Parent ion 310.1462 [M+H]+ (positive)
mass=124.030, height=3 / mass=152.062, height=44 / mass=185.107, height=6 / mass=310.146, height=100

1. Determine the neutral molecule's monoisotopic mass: 309.1390
2. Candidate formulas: C17H16FN5 (-0.2 ppm), C10H24N5O2PS (+0.3 ppm), C13H21F2NO5 (+0.5 ppm); 13 CHNOPSFCl formulas within 5 ppm
3. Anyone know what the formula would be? C17H16FN5
4. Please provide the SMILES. Fc1cnc(N2CC(n3c(C4CC4)nc4ccccc43)C2)nc1
5. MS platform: Orbitrap ID-X
6. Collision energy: NCE 20
